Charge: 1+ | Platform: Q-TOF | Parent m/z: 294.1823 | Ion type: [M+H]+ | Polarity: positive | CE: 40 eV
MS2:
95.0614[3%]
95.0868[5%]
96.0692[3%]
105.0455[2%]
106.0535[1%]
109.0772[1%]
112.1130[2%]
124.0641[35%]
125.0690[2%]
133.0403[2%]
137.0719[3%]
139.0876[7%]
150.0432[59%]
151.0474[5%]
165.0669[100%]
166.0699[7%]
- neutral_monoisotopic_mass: 293.1739
- Elemental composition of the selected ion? C15H24N3O3+
- Main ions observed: 165.0669 C8H9N2O2+; 150.0432 C7H6N2O2+; 124.0641 C6H8N2O+
- The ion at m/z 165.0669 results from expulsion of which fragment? C7H15NO
- Elemental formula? C15H23N3O3
- Which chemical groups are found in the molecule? alcohol, methoxy, urea, pyridine
- Propose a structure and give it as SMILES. COc1ncc(C)cc1NC(=O)NCC1(O)CCCCC1
